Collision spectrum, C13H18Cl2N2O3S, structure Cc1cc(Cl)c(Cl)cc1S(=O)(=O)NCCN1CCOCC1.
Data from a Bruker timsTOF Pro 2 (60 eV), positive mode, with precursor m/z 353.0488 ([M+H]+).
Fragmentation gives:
# mz | Abundance | annotation
70.0652 | 0.254 | C4H8N+
72.0811 | 0.025 | C4H10N+
84.0805 | 0.100 | C5H10N+
86.0966 | 0.029 | C5H12N+
88.0758 | 0.049 | C4H10NO+
89.0386 | 0.090 | C7H5+
98.9998 | 0.055 | 
100.0758 | 0.847 | C5H10NO+
114.0916 | 0.301 | C6H12NO+
123.0002 | 0.447 | C7H4Cl+
132.9609 | 0.057 | 
158.9768 | 1.000 | C7H5Cl2+
CCS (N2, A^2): 176.1
